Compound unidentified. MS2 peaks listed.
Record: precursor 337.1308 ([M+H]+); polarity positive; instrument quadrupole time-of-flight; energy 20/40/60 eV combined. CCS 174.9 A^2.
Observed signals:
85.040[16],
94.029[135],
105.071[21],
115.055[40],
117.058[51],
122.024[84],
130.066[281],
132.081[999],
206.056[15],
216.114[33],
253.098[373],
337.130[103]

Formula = C18H16N4O3
Smiles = o1c(C)nnc1C1Cc2ccccc2CN1C(=O)c1ncccc1O
